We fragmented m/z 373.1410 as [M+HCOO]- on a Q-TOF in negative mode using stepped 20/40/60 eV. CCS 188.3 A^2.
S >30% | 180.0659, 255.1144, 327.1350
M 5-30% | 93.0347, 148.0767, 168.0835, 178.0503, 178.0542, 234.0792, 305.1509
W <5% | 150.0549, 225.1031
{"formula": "C18H20N2O4", "smiles": "C(=O)(NCCO)c1cccc(OC(C)C(=O)Nc2ccccc2)c1"}
